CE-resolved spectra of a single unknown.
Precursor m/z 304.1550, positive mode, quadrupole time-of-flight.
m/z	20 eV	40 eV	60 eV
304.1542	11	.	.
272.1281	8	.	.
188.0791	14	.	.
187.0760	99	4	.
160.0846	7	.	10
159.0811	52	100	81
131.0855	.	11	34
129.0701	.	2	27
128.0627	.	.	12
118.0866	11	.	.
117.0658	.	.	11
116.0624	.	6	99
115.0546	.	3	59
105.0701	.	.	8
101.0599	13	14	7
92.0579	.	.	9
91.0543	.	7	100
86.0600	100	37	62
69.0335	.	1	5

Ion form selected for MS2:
[M+H]+
Which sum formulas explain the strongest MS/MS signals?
187.0760 C12H11O2+, 159.0811 C11H11O+, 131.0855 C10H11+, 129.0701 C10H9+, 128.0627 C10H8+, 118.0866 C5H12NO2+, 116.0624 C9H8+, 115.0546 C9H7+
Formula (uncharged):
C17H21NO4
Connectivity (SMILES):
COC(=O)CCCNC(=O)Cc1coc2c(C)c(C)ccc12
Name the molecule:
methyl 4-[2-(6,7-dimethyl-1-benzofuran-3-yl)acetamido]butanoate
